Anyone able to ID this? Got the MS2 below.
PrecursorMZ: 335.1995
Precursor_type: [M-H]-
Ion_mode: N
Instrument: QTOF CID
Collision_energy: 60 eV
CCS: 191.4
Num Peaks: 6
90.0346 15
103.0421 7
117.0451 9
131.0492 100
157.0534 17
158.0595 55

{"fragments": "158.0595 C8H6N4-; 157.0534 C8H5N4-; 117.0451 C7H5N2-; 103.0421 C7H5N-; 90.0346 C6H4N-", "formula": "C19H24N6", "rdbe": "11", "groups": "aniline nitrogen, benzene ring, pyrazole", "smiles": "Cn1cc(CNc2cccc(-c3nnc[nH]3)c2)c(C2CCCCC2)n1"}
